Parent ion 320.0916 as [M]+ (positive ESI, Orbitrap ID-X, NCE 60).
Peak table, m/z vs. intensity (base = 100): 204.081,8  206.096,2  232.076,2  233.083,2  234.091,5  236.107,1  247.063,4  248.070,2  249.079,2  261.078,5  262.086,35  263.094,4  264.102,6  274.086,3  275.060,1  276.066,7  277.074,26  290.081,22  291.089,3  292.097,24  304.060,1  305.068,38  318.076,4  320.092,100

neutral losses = CO (carbon monoxide) to 292.097; CH2O (formaldehyde) to 290.081
formula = C19H14NO4+
class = Protoberberine alkaloids and derivatives
np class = Alkaloids / Tyrosine alkaloids
groups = benzene ring; pyridine
smiles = c1c2c(cc3c1OCO3)-c1cc3cc4c(cc3c[n+]1CC2)OCO4
name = Pseudocoptisine
reported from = Thalictrum przewalskii
